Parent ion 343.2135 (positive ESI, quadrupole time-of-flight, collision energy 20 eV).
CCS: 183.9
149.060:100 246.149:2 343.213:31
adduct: [M+H]+
candidate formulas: C19H26N4O2 (+1.9 ppm), C11H30N6O4S (+3.8 ppm), C14H27ClN8 (+4.4 ppm); 35 CHNOPSFCl formulas within 10 ppm
formula: C19H26N4O2
precursor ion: C19H27N4O2+
fragments: 149.060 C9H9O2+
smiles: Cc1nc(C)n(CC2CCCN(Cc3ccc4c(c3)OCCO4)C2)n1
name: 1-[(2,3-dihydro-1,4-benzodioxin-6-yl)methyl]-3-[(3,5-dimethyl-1H-1,2,4-triazol-1-yl)methyl]piperidine
